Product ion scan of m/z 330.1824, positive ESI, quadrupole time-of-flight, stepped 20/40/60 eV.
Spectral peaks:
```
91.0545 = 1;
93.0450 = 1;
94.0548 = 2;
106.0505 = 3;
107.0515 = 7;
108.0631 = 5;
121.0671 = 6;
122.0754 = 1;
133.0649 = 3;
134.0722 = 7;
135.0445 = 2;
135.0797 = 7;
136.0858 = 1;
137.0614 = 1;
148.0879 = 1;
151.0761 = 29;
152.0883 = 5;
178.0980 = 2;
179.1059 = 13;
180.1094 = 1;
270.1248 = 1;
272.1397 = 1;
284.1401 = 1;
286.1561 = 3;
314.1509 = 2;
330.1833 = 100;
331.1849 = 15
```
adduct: [M+H]+
neutral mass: 329.1739
precursor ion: C18H24N3O3+
formula: C18H23N3O3
rdbe: 9
groups: methoxy, aniline nitrogen, benzene ring, pyridine, morpholine
smiles: COc1ccc(CNc2ccc(N3CCOCC3)nc2)cc1OC
